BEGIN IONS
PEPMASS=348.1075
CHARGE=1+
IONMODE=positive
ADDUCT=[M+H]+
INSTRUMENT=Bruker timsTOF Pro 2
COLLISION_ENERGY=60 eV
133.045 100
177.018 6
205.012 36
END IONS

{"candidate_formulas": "C12H18ClN5O5 (+1.7 ppm), C12H26ClNO4S2 (+3.0 ppm), C10H23ClN3O6P (-3.1 ppm), C18H18FNO3S (+3.1 ppm); 80 CHNOPSFCl formulas within 10 ppm", "formula": "C18H18FNO3S", "precursor_ion": "C18H19FNO3S+", "fragments": "205.012 C11H6FOS+, 177.018 C10H6FS+", "smiles": "O=C(c1ccc(-c2ccc(F)cc2)s1)N1CCOCC12CCOC2", "name": "6-[5-(4-fluorophenyl)thiophene-2-carbonyl]-2,9-dioxa-6-azaspiro[4.5]decane"}
